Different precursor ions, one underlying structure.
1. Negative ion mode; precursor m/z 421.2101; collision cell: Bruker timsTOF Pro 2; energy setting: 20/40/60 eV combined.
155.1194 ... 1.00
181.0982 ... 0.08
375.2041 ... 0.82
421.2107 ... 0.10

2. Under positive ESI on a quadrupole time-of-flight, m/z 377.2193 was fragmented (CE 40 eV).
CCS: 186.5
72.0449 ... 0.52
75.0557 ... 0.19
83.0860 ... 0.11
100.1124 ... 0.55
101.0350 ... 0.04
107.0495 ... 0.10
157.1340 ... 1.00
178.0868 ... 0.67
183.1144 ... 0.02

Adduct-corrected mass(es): 376.2119 from 421.2101 as [M+HCOO]-; 376.2120 from 377.2193 as [M+H]+.
{"formula": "C19H28N4O4", "fragments": "from the [M+H]+ precursor, 178.0868 C10H12NO2+; 157.1340 C8H17N2O+; 100.1124 C6H14N+; 75.0557 C2H7N2O+; 72.0449 C3H6NO+", "smiles": "CNC(=O)COc1ccc(CNC(=O)NCC(=O)NC2CCCCC2)cc1"}
